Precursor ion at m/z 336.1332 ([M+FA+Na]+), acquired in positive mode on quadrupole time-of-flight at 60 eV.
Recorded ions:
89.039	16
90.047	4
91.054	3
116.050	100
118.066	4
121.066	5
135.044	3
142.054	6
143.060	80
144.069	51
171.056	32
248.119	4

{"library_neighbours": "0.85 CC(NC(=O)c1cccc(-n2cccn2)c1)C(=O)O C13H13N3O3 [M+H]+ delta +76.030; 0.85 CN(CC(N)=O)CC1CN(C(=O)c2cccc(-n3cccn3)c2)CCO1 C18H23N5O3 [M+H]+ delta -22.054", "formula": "C16H17N3O", "precursor_ion": "C17H19N3NaO3+", "name": "2-methyl-6-[2-(pyridin-4-yl)pyrrolidine-1-carbonyl]pyridine", "smiles": "Cc1cccc(C(=O)N2CCCC2c2ccncc2)n1"}
